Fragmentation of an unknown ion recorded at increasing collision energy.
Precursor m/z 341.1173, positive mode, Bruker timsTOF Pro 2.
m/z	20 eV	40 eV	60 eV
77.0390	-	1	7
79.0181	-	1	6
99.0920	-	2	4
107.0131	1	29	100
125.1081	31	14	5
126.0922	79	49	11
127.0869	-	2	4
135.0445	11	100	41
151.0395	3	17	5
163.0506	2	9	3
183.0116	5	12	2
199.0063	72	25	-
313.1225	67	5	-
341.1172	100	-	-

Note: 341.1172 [C15H21N2O5S+] is the top peak at low CE, replaced by 107.0131 [C6H3O2+] once the energy is high.
- Precursor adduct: [M+H]+
- Which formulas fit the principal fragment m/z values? 313.1225 C14H21N2O4S+, 199.0063 C8H7O4S+, 183.0116 C8H7O3S+, 135.0445 C8H7O2+, 126.0922 C7H12NO+, 125.1081 C7H13N2+, 107.0131 C6H3O2+
- Formula: C15H20N2O5S
- In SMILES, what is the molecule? C1COc2ccc(S(=O)(=O)N3CCN(C)C(=O)C3(C)C)cc2O1
